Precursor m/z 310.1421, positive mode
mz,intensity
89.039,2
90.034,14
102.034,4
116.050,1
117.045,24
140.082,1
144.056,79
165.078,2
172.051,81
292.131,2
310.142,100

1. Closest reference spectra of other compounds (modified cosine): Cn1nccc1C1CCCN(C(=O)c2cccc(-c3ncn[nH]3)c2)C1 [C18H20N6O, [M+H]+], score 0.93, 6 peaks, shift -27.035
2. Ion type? [M+H]+
3. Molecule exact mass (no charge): 309.1338
4. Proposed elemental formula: C15H15N7O
5. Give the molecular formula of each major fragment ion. 172.051 C9H6N3O+; 144.056 C8H6N3+; 90.034 C6H4N+
6. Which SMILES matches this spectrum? O=C(Nc1nnc2n1CCCC2)c1cccc(-c2ncn[nH]2)c1
7. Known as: 3-(1H-1,2,4-triazol-5-yl)-N-{5H,6H,7H,8H-[1,2,4]triazolo[4,3-a]pyridin-3-yl}benzamide
8. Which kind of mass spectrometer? Bruker timsTOF Pro 2
9. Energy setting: 20/40/60 eV combined
10. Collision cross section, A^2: 175.9
